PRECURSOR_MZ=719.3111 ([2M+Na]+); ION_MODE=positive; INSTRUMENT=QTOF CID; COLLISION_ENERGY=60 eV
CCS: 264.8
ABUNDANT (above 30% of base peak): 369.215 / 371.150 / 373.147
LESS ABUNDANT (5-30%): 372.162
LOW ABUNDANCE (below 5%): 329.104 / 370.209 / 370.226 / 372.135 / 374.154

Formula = C19H25ClN2O2
